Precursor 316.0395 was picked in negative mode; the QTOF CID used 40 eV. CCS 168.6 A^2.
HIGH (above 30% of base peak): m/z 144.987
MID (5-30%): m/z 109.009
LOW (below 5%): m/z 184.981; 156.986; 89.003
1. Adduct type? [M-H]-
2. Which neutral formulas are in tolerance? C13H13ClFNO5 (+0.5 ppm), C15H12FN3S2 (+3.5 ppm), C11H9F6NO3 (-5.9 ppm); 72 CHNOPSFCl formulas within 10 ppm
3. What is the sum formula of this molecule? C13H13ClFNO5
4. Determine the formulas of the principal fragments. 184.981 C8H3ClFO2-, 144.987 C6H3ClFO-, 109.009 C6H2FO-
5. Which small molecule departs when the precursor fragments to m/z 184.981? C5H9NO3
6. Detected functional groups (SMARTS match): carboxylic acid; amide; benzene ring; morpholine; aryl fluoride; aryl chloride
7. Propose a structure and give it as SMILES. O=C(O)C1COCCN1C(=O)COc1ccc(F)cc1Cl
8. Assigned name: 4-[2-(2-chloro-4-fluorophenoxy)acetyl]morpholine-3-carboxylic acid
